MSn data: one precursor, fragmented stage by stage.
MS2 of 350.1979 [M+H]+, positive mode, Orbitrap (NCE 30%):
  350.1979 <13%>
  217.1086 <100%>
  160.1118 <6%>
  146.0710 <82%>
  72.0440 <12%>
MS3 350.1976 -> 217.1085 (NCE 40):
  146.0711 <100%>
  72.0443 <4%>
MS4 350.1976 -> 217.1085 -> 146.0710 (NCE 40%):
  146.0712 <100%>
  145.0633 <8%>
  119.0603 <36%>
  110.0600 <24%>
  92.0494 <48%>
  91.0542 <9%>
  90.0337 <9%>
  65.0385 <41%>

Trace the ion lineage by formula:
C20H24N5O+ -(C9H11N)-> C11H13N4O+ -(C3H5NO)-> C8H8N3+
Which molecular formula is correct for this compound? C20H23N5O. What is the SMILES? Cc1cnc2c(cnn2CC(=O)NCCN2CCc3ccccc3C2)c1.
